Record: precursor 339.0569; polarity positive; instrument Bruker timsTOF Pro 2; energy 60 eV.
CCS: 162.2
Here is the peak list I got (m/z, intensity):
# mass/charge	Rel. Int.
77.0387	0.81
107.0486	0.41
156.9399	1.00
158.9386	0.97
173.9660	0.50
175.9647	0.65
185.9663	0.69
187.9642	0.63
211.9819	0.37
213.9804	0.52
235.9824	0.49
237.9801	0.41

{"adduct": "[M+H]+", "formula": "C12H15BrN6O", "groups": "alcohol; aniline nitrogen; piperidine; pyrimidine; aryl bromide", "smiles": "OC1(Cn2ccnn2)CCCN(c2ncc(Br)cn2)C1"}
